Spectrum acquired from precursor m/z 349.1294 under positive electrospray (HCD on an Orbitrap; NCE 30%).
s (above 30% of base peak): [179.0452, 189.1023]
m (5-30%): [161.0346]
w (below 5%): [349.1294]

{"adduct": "[M+H]+", "neutral_mass": "348.1222", "formula": "C19H16N4O3", "rdbe": "14", "smiles": "c1(-c2ccco2)cc(C(=O)Nc2cccc(-c3nc(C)c(C)o3)c2)n[nH]1"}
